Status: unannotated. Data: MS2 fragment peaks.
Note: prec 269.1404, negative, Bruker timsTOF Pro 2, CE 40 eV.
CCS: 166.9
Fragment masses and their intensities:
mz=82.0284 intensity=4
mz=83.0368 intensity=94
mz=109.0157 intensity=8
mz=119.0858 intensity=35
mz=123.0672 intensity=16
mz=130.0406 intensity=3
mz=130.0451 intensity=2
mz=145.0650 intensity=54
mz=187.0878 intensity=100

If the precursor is [M-H]-, then M = 269.1404 + 1.0073 = 270.1477 Da.
At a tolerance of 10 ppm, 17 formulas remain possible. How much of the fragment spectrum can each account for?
C15H18N4O -1.4 ppm, 99%
C10H18F4N4 +3.4 ppm, 83%
C8H15FN10 +4.3 ppm, 97%
C12H19FN4O2 -5.7 ppm, 67%
C13H23N2O2P -7.5 ppm, 61%
The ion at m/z 109.0157 discriminates the candidates: C15H18N4O gives C3HN4O-, while C8H15FN10 offers no subformula.
Result: C15H18N4O explains the most MS/MS signal at -1.4 ppm, RDBE 9.
Diagnostic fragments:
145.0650 C10H9O-, loss of C5H8N4
123.0672 C5H7N4-, loss of C10H10O
119.0858 C9H11-, loss of C6H6N4O
109.0157 C3HN4O-, loss of C12H16
83.0368 C2H3N4-, loss of C13H14O
Identification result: N-(4-cyclopropyl-4H-1,2,4-triazol-3-yl)-2-(2,5-dimethylphenyl)acetamide (C15H18N4O) with SMILES c1(CC(=O)Nc2nncn2C2CC2)cc(C)ccc1C.
